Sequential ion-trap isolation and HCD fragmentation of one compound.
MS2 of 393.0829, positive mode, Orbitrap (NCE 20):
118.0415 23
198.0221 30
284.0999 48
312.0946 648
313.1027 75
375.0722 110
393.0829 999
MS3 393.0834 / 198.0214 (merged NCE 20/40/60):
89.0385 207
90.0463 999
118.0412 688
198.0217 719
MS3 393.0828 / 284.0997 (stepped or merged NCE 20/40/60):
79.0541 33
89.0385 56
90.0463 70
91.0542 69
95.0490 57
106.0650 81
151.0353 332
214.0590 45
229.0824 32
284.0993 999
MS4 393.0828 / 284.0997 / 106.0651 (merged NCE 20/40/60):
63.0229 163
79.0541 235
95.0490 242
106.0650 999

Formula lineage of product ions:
C17H15F2N4O3S+, minus C9H7F2N3 gives C8H8NO3S+
C17H15F2N4O3S+, minus CH3NO3S gives C16H12F2N3+, minus C9H4F2N2 gives C7H8N+
- Adduct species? [M+H]+
- Molecular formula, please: C17H14F2N4O3S
- Elucidated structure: NS(=O)(=O)Cc1ccc(C(=O)Nc2cc(-c3cc(F)cc(F)c3)[nH]n2)cc1
